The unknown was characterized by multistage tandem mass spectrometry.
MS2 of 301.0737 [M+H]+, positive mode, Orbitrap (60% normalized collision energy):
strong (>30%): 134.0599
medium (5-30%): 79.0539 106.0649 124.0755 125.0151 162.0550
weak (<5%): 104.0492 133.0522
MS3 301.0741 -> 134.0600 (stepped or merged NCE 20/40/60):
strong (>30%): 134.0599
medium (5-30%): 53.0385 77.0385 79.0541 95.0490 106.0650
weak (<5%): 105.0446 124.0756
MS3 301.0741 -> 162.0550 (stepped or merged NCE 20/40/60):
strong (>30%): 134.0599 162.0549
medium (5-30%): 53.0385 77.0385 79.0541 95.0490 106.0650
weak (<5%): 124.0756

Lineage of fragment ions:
C16H14ClN2O2+ -(C8H6ClNO)-> C8H8NO+
C16H14ClN2O2+ -(C7H6ClN)-> C9H8NO2+
1. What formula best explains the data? C16H13ClN2O2
2. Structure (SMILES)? Cc1ccc2oc(C(=O)NCc3ccc(Cl)cc3)cc2n1
